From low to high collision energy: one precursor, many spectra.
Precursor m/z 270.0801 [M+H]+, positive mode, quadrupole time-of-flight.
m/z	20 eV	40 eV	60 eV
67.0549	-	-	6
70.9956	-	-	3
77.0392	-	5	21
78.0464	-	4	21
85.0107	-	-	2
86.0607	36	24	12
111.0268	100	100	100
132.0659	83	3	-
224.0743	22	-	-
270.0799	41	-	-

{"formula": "C12H15NO4S", "smiles": "Cc1ccc(CC(=O)N2CCOC(C(=O)O)C2)s1"}
